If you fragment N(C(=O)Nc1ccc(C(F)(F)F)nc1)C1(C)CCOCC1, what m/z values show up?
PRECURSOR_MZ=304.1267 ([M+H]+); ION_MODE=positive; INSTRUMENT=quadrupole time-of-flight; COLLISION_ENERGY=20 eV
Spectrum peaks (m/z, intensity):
picco 206.054 int. 100
picco 304.127 int. 77
picco 189.028 int. 77
picco 163.048 int. 64
picco 143.042 int. 8
picco 99.082 int. 6
Ion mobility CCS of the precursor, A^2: 171.3
